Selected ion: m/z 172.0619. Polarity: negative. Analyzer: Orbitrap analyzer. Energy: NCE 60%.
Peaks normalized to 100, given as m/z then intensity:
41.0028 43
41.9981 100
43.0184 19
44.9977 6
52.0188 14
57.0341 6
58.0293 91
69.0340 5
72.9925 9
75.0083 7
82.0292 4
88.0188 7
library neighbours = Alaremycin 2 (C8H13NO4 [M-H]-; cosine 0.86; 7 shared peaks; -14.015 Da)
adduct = [M-H]-
formula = C7H11NO4
precursor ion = C7H10NO4-
diagnostic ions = 41.9981 = cyanate
smiles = CC(=O)N1CC(OCC(=O)O)C1
